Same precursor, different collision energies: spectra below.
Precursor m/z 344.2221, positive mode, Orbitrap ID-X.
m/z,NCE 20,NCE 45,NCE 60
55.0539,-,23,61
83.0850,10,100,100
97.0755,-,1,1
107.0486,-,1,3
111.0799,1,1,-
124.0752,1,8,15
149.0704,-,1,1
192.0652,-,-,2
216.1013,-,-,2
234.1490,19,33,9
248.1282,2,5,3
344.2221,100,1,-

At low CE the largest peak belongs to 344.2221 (C21H30NO3+); by high CE, 83.0850 (C6H11+) is largest.
Adduct: [M+H]+
Formula: C21H29NO3
Smiles: Cc1cc(OC(=O)C2CCCCC2)ccc1NC(=O)C1CCCCC1
